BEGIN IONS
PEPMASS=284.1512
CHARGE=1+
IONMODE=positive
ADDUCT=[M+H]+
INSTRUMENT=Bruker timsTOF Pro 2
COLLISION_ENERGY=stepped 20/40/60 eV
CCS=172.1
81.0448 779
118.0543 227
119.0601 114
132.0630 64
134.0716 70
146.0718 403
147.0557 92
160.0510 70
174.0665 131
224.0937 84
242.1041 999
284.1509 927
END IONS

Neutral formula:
C15H17N5O
Functional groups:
amide, benzene ring, pyrazole
Please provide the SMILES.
CC(C)n1cc2cc(NC(=O)Cn3cccn3)ccc2n1
